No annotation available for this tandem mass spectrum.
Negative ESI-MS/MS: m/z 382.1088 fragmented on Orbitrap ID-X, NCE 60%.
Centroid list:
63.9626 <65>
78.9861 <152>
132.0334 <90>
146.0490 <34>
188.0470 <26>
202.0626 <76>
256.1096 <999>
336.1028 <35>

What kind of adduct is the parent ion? [M+HCOO]-. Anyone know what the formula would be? C15H19N3O4S. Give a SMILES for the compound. CS(=O)(=O)C1CCCN(C(=O)c2ccc3[nH]c(=O)[nH]c3c2)CC1.
